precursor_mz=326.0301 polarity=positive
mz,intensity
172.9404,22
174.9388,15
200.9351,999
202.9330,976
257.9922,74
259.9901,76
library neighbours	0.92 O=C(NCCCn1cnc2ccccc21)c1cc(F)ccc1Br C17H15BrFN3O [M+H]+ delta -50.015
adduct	[M+H]+
formula	C13H13BrFN3O
smiles	O=C(NCCCn1ccnc1)c1ccc(F)cc1Br
instrument	Bruker timsTOF Pro 2
collision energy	40 eV
ccs	163.4
